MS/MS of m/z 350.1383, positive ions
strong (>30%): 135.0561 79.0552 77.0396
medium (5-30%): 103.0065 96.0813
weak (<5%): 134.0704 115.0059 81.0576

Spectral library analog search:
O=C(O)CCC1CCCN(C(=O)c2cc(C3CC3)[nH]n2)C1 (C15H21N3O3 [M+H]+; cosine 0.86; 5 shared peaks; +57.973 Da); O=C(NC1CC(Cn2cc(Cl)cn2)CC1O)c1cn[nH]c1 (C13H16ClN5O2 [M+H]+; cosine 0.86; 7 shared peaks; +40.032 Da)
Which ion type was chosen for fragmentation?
[M+H]+
Which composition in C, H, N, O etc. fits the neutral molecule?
C16H20ClN5O2
Q: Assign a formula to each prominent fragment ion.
135.0561 C7H7N2O+, 103.0065 C3H4ClN2+, 96.0813 C6H10N+, 79.0552 C6H7+, 77.0396 C6H5+
Hydrogen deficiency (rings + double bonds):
9
Functional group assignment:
amide; alcohol; pyrazole; aryl chloride
Canonical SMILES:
c1(C2CC2)cc(C(=O)NC2CC(Cn3cc(Cl)cn3)CC2O)n[nH]1
Instrument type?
Bruker timsTOF Pro 2
Collision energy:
60 eV
CCS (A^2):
186.4
